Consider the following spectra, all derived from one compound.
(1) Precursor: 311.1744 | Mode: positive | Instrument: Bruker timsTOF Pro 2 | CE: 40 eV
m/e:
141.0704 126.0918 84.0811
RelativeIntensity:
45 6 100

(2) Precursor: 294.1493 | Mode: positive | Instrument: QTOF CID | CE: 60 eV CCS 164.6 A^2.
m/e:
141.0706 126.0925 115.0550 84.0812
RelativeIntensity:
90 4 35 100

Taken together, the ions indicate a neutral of 310.1671 from 311.1744 as [M+H]+, 310.1686 from 294.1493 as [M+H-NH3]+.
FORMULA: C19H22N2O2
FRAGMENTS: from the [M+H-NH3]+ precursor, 141.0706 C11H9+; 126.0925 C7H12NO+; 84.0812 C5H10N+
SMILES: NC(=O)CC1CCCCN1C(=O)Cc1cccc2ccccc12
NAME: 2-{1-[2-(naphthalen-1-yl)acetyl]piperidin-2-yl}acetamide
